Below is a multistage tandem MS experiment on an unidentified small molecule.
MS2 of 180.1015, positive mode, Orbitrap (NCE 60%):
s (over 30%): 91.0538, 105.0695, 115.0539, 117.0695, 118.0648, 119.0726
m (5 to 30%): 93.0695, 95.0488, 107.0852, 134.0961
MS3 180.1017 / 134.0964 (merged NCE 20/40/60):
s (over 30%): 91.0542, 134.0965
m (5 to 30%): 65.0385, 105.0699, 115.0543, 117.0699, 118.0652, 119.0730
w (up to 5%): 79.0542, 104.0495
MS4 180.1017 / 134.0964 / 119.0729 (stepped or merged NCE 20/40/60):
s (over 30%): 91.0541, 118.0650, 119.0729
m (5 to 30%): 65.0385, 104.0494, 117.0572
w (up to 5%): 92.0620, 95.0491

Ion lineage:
C10H14NO2+, minus CH2O2 gives C9H12N+, minus CH3 gives C8H9N+
Adduct: [M+H]+
Formula: C10H13NO2
Name: 3-Methyl-L-phenylalanine
Smiles: Cc1cccc(CC(N)C(=O)O)c1
